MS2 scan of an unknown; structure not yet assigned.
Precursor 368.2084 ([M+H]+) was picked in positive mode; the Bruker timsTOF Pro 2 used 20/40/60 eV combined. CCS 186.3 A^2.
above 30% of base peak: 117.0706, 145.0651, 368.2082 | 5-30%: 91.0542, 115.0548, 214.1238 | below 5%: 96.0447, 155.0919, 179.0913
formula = C20H25N5O2
smiles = c12cccc(C(=O)N3CCC(N(C)Cc4cc(=O)[nH]c(N)n4)C3)c1CCC2
